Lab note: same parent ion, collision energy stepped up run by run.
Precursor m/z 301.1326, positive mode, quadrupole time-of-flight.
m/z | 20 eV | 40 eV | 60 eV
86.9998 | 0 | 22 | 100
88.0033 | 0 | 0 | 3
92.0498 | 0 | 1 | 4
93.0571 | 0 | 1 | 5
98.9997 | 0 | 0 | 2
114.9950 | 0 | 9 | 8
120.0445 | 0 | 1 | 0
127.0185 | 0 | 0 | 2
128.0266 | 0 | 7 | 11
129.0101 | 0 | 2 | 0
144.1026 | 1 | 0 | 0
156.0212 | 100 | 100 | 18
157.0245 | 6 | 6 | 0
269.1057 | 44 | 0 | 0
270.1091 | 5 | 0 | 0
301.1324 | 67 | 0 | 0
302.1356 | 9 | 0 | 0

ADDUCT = [M+H]+
FRAGMENTS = 269.1057 C13H18ClN2O2+, 156.0212 C7H7ClNO+, 128.0266 C6H7ClN+
FORMULA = C14H21ClN2O3
SMILES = c1nc(OC)c(Cl)cc1CN1CCCC(CO)(OC)C1
